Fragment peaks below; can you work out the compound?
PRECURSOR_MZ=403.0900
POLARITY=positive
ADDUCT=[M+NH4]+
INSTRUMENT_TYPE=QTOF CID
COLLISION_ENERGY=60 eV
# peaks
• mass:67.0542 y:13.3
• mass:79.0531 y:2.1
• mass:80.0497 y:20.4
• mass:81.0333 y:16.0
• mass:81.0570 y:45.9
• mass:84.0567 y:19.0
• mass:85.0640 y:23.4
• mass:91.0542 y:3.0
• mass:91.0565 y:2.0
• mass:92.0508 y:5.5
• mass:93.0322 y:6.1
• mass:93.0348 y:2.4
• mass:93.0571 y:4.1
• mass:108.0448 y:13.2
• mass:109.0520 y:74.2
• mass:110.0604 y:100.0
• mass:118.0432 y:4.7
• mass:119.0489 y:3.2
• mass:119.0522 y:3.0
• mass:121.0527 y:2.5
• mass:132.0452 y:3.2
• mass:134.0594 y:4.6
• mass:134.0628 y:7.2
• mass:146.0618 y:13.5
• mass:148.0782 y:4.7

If [M+NH4]+ is correct, the neutral compound is 403.0900 - 18.0338 = 385.0562 Da.
Taking C17H17ClFNO4S from the 179 candidates at 10 ppm (+2.8 ppm error, RDBE 9).
Diagnostic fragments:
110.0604 C6H8NO+, loss of C11H13ClFNO3S
108.0448 C6H6NO+, loss of C11H15ClFNO3S
93.0322 C6H5O+, loss of C11H16ClFN2O3S
85.0640 C5H9O+, loss of C12H12ClFN2O3S
84.0567 C5H8O+, loss of C12H13ClFN2O3S
81.0570 C5H7N+, loss of C12H14ClFNO4S
81.0333 C5H5O+, loss of C12H16ClFN2O3S
80.0497 C5H6N+, loss of C12H15ClFNO4S
67.0542 C5H7+, loss of C12H14ClFN2O4S
The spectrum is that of 4-chloro-2-fluoro-N-{3-[(oxolan-2-yl)methoxy]phenyl}benzene-1-sulfonamide, C17H17ClFNO4S, SMILES O=S(=O)(Nc1cccc(OCC2CCCO2)c1)c1ccc(Cl)cc1F.
